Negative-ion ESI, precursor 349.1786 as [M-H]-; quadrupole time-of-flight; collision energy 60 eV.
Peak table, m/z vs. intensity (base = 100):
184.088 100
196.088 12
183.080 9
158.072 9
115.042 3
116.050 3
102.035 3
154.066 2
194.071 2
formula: C19H22N6O
smiles: CCc1nn(C)cc1C(=O)N1CCCC1c1nc(-c2ccccc2)n[nH]1
